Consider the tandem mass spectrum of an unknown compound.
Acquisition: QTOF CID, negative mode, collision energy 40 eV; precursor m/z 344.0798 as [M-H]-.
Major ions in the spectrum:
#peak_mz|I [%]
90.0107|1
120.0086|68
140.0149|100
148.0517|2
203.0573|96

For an [M-H]- ion, the uncharged species has mass 344.0798 + 1.0073 = 345.0871 Da.
81 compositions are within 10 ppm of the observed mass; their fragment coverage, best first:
C15H12FN5O4 -0.7 ppm, 100%
C16H16N3O4P -2.2 ppm, 100%
C18H11N5O3 +2.6 ppm, 100%
C17H16ClN3O3 -2.7 ppm, 100%
C14H16FNO8 +3.1 ppm, 100%
C15H12FN5O4 and C18H11N5O3 tie on the fragments. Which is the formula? C15H12FN5O4 (-0.7 ppm, RDBE 12).
What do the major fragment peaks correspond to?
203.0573 C9H7N4O2-, loss of C6H4FNO2
140.0149 C6H3FNO2-, loss of C9H8N4O2
120.0086 C6H2NO2-, loss of C9H9FN4O2
Substructures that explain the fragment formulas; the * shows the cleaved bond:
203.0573 *C(=O)NCCc1nnc(-c2ccco2)[nH]1
140.0149 *c1ccc([N+](=O)[O-])cc1F
120.0086 *c1ccc([N+](=O)[O-])cc1*
Annotated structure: 2-fluoro-N-{2-[5-(furan-2-yl)-4H-1,2,4-triazol-3-yl]ethyl}-4-nitrobenzamide (C15H12FN5O4), O=C(NCCc1nnc(-c2ccco2)[nH]1)c1ccc([N+](=O)[O-])cc1F
